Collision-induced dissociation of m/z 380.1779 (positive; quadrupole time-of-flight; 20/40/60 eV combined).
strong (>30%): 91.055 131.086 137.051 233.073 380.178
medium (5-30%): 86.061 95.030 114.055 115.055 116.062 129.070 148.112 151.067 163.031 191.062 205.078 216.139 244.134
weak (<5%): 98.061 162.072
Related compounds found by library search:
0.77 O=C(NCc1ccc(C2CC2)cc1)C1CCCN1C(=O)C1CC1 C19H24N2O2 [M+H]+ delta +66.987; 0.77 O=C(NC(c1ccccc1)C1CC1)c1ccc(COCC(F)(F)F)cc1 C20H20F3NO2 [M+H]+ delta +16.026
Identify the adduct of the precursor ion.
[M+H]+
So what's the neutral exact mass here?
379.1696
Composition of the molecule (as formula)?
C22H22FN3O2
Connectivity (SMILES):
O=C(CCCc1nc(-c2ccc(F)cc2)no1)N1CCC1Cc1ccccc1
